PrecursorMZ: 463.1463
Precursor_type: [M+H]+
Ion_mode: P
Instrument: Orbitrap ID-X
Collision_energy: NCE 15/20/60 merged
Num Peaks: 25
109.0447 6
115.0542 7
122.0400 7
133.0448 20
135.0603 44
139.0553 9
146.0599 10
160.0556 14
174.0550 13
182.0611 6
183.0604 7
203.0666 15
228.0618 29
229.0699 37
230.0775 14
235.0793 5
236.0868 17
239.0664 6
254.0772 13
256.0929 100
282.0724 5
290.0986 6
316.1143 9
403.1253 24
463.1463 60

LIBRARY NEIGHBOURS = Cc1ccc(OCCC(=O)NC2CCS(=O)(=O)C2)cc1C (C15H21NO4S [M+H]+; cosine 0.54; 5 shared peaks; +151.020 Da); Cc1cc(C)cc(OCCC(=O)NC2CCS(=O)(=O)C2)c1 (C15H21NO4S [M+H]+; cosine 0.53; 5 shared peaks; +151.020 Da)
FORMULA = C26H20F2N2O4
SMILES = COC(=O)C1NC(c2ccc(F)cc2)(c2ccc(F)cc2)C2C(=O)N(c3ccccc3)C(=O)C12
